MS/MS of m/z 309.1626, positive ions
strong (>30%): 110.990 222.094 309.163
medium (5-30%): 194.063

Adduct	[M+H]+
Neutral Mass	308.1558
Candidate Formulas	C15H26ClFO3 (-0.4 ppm), C16H24N2O2S (-1.7 ppm), C14H18F2N6 (-2.5 ppm), C18H25ClO2 (+3.3 ppm), C17H25O3P (+3.9 ppm); 12 CHNOPSFCl formulas within 5 ppm
Formula	C16H24N2O2S
Neutral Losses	C4H9NO (morpholine) to 222.094
Name	4-{2-[1-(THIOPHENE-3-CARBONYL)PIPERIDIN-2-YL]ETHYL}MORPHOLINE
Smiles	O=C(c1ccsc1)N1CCCCC1CCN1CCOCC1
Instrument	Orbitrap ID-X
Collision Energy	NCE 20/30/60 merged
